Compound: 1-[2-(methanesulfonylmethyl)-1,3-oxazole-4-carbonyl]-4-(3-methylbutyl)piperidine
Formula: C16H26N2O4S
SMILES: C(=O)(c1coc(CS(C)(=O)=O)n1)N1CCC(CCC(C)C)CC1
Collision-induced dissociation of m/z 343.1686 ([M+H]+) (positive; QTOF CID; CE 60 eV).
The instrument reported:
m/z (Th)	Relative	ion
109.016	100	C5H3NO2+
154.159	24	C10H20N+
81.022	15	C4H3NO+
110.024	7	C5H4NO2+
156.175	5	C10H22N+
139.049	5	C6H7N2O2+
98.061	4	C5H8NO+
112.112	4	C7H14N+
CCS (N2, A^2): 191.1
